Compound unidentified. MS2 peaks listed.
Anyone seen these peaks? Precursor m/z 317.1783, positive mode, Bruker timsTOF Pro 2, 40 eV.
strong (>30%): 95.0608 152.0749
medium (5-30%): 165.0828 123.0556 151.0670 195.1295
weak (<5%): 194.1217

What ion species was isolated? [M+H]+. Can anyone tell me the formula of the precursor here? C17H22FN4O+. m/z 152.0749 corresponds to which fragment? C8H9FN2+. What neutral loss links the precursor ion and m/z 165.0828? C8H12N2O. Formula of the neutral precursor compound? C17H21FN4O. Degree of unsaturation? 9. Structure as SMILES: CCCN1CCN(C(=O)Cc2ccn(C)n2)c2cc(F)ccc21. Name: 1-(7-fluoro-4-propyl-1,2,3,4-tetrahydroquinoxalin-1-yl)-2-(1-methyl-1H-pyrazol-3-yl)ethan-1-one.
